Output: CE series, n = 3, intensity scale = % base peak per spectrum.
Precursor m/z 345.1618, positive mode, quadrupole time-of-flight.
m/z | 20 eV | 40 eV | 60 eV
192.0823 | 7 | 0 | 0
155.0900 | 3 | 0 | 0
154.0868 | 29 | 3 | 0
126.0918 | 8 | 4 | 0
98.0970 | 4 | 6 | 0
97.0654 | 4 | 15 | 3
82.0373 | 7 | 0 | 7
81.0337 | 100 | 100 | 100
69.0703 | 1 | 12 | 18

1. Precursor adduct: [M+H]+
2. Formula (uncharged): C19H21FN2O3
3. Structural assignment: C(=O)(NCC(=O)N(Cc1ccco1)c1ccc(F)cc1)C1CCCC1
